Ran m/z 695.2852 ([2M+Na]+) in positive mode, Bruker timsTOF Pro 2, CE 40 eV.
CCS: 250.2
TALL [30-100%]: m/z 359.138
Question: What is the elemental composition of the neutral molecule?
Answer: C20H20N2O3
